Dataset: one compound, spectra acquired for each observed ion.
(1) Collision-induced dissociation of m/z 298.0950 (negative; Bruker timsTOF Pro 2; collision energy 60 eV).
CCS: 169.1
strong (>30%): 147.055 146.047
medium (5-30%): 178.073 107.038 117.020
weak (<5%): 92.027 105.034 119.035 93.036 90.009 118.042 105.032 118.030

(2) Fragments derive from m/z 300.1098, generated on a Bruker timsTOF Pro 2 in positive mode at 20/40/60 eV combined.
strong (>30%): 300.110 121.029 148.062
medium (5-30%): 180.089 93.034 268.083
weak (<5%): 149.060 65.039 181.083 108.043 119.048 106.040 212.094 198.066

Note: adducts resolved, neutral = 299.1023 from 298.0950 as [M-H]-, 299.1025 from 300.1098 as [M+H]+.
1. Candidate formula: C14H13N5O3
2. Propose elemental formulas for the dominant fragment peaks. from the [M+H]+ precursor, 268.083 C13H10N5O2+, 180.089 C7H10N5O+, 148.062 C6H6N5+, 93.034 C6H5O+, 65.039 C5H5+
3. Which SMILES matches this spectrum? COCc1ncc(-c2noc(-c3ccccc3O)n2)c(N)n1
4. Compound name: 2-{3-[4-amino-2-(methoxymethyl)pyrimidin-5-yl]-1,2,4-oxadiazol-5-yl}phenol
